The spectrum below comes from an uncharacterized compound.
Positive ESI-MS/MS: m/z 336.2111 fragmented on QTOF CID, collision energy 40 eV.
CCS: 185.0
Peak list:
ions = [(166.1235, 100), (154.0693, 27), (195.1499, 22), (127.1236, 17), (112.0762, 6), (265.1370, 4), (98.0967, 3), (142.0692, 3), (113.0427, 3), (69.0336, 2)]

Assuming [M+H]+, what neutral mass results? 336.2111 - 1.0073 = 335.2038 Da.
For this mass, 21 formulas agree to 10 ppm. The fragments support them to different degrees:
C15H30FN3O2S -1.4 ppm, 98%
C18H29N3OS +2.1 ppm, 98%
C10H25N9O4 +2.6 ppm, 83%
C15H27F2N3O3 +5.3 ppm, 83%
Equal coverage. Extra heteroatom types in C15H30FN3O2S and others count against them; C18H29N3OS stands (+2.1 ppm, RDBE 6).
Sub-formulas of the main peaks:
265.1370 C14H21N2OS+, loss of C4H9N
195.1499 C11H19N2O+, loss of C7H11NS
166.1235 C10H16NO+, loss of C8H14N2S
154.0693 C8H12NS+, loss of C10H18N2O
127.1236 C7H15N2+, loss of C11H15NOS
112.0762 C6H10NO+, loss of C12H20N2S
98.0967 C6H12N+, loss of C12H18N2OS
Solution: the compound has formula C18H29N3OS and SMILES CC(C)(C)c1csc(CN2CCN(C(=O)C3CC3)CC2(C)C)n1.
